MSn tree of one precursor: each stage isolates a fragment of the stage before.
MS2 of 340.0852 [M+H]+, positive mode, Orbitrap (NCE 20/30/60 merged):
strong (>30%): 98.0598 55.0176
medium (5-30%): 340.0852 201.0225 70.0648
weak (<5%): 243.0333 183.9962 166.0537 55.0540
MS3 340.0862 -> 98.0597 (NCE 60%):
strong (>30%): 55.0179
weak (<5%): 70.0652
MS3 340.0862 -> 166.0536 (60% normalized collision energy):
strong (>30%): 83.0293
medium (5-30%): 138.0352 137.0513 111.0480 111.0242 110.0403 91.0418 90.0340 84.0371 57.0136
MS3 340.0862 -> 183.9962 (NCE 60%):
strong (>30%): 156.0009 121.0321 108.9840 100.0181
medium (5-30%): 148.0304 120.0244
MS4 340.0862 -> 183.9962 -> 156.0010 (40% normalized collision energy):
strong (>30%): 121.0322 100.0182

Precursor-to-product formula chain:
C15H16ClFN3O3+ -(C10H8ClFN2O2)-> C5H8NO+
FORMULA: C15H15ClFN3O3
SMILES: O=C1CCCC(Cc2nc(COc3ccc(Cl)c(F)c3)no2)N1
NAME: 6-({3-[(4-chloro-3-fluorophenoxy)methyl]-1,2,4-oxadiazol-5-yl}methyl)piperidin-2-one
